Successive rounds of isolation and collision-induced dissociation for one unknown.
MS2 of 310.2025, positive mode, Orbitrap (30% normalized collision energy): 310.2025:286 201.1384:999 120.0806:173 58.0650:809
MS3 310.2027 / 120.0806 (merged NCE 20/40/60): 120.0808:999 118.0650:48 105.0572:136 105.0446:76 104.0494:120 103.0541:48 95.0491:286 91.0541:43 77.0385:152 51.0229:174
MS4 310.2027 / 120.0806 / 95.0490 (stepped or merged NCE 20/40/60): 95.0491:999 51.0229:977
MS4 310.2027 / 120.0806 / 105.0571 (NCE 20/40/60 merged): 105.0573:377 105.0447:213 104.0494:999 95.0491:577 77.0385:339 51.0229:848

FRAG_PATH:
C18H24N5+, minus C10H14N4 gives C8H10N+, minus CH3 gives C7H7N+
Q: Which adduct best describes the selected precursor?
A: [M+H]+
Q: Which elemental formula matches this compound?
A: C18H23N5
Q: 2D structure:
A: c1ccc(N2CC3CN(Cc4nnc5n4CCC5)CC3C2)cc1
